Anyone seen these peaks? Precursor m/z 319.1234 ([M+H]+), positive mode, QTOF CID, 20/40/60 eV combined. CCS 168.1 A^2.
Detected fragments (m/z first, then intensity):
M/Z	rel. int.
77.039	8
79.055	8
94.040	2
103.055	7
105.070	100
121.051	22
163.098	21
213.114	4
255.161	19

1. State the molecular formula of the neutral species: C15H18N4O2S
2. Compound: N-[4-cyano-1-(propan-2-yl)-1H-pyrazol-3-yl]-1-(3-methylphenyl)methanesulfonamide
3. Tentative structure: Cc1cccc(CS(=O)(=O)Nc2nn(C(C)C)cc2C#N)c1
